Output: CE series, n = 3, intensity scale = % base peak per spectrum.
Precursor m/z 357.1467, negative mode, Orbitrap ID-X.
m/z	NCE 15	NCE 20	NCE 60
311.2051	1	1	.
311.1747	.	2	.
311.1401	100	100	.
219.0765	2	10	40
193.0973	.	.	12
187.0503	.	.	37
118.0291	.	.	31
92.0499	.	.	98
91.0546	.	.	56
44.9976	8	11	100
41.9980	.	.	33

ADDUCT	[M+HCOO]-
FORMULA	C18H20N2O3
SMILES	COCCNC(=O)c1cccc(NC(=O)Cc2ccccc2)c1
